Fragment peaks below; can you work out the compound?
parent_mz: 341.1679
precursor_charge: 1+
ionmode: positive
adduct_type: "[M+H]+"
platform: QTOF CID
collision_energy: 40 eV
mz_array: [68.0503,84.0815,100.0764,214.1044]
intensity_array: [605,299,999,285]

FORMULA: C17H22F2N2O3
SMILES: COC1CNC(C(=O)N2CCC(Oc3ccc(F)cc3F)CC2)C1
